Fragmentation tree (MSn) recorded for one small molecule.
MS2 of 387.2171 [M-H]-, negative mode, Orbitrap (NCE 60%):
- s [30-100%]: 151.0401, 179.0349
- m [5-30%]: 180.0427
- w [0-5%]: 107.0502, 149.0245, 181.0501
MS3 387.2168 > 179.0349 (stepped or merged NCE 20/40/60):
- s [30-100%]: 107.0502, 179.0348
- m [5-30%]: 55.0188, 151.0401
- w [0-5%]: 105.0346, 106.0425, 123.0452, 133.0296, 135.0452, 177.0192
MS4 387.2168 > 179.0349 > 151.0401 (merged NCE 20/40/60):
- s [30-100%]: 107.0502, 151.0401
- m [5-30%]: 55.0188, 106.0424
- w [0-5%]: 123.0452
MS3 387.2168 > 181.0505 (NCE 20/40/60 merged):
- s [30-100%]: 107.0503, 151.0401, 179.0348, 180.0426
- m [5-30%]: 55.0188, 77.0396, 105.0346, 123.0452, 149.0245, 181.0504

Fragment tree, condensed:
C23H31O5- -(C14H24O)-> C9H7O4- -(CO)-> C8H7O3-
C23H31O5- -(C14H22O)-> C9H9O4-
1. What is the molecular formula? C23H32O5
2. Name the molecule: Myrothecisin D
3. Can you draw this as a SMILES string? CC1CCC2C(=CCC(O)C2(C)C)C1(C)Cc1c(O)cc(CO)c(C=O)c1O
